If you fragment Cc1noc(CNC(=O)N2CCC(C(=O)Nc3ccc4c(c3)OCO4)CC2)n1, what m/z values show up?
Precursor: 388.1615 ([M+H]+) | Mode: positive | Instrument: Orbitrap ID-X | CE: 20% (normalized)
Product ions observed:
Mid-size peaks [5-30%]: [275.103 [C14H15N2O4+],293.114]
Big peaks [>30%]: [112.076 [C6H10NO+],249.124 [C13H17N2O3+]]
